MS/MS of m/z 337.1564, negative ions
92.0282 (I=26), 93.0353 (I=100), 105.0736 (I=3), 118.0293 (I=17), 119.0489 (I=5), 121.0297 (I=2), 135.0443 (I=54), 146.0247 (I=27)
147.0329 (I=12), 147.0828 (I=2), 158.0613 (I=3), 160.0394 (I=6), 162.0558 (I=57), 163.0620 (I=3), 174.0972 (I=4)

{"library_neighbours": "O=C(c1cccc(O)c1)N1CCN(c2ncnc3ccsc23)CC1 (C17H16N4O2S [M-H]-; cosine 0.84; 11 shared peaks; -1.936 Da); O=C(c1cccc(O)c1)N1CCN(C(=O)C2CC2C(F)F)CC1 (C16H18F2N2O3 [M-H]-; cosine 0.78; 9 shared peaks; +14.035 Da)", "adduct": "[M-H]-", "candidate_formulas": "C20H22N2O3 (+1.9 ppm), C14H24F2N2O5 (-4.9 ppm), C17H23F5O (-9.6 ppm); 44 CHNOPSFCl formulas within 10 ppm", "formula": "C20H22N2O3", "fragments": "162.0558 C9H8NO2-; 160.0394 C9H6NO2-; 147.0329 C8H5NO2-; 146.0247 C8H4NO2-; 135.0443 C8H7O2-; 118.0293 C7H4NO-; 93.0353 C6H5O-; 92.0282 C6H4O-", "smiles": "C1CN(C(=O)c2cccc(C)c2C)CCN1C(=O)c1cccc(O)c1", "instrument": "Bruker timsTOF Pro 2", "collision_energy": "60 eV", "ccs": "193.7"}
